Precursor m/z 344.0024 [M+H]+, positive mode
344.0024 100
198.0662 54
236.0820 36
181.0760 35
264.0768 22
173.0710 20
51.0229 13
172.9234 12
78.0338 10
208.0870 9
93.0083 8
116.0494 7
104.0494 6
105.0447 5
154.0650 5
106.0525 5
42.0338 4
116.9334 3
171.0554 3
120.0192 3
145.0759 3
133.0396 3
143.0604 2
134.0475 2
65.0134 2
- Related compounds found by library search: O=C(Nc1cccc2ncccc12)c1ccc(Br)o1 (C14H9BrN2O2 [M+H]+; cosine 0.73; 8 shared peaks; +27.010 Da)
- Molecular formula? C15H10BrN3O2
- Fragment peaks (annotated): 264.0768 C15H10N3O2+; 236.0820 C14H10N3O+; 198.0662 C11H8N3O+; 172.9234 C5H2BrO2+; 51.0229 C4H3+
- 2D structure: O=C(Nc1cnc(-c2ccccc2)nc1)c1ccc(Br)o1
- Instrument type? Orbitrap ID-X, MSn scans merged into one pseudo-MS2
- Collision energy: NCE 20/40/45/60 merged
